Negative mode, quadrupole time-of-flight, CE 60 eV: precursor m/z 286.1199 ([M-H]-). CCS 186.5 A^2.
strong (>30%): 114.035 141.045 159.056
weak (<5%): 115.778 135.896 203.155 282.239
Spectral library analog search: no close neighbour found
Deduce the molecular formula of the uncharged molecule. C15H17N3O3
SMILES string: COC1CC(C(N)=O)N(C(=O)c2ccc3cc[nH]c3c2)C1
